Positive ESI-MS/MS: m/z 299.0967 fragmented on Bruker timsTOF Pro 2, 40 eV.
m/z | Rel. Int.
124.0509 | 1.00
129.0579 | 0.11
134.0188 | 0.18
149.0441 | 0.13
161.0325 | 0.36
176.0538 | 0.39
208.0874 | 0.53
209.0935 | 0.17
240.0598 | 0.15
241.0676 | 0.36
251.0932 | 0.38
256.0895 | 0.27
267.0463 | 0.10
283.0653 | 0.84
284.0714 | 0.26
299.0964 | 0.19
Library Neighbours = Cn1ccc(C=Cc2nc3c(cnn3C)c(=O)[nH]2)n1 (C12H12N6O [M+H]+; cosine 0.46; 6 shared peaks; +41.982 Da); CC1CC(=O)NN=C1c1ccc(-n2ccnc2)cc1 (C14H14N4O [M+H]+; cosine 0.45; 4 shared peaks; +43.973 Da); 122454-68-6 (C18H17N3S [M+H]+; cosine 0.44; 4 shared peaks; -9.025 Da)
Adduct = [M+H]+
Formula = C15H14N4OS
Precursor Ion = C15H15N4OS+
Groups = thioether; benzene ring; pyrazole; pyrimidine
Smiles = CSc1ccc(C=Cc2nc3c(cnn3C)c(=O)[nH]2)cc1
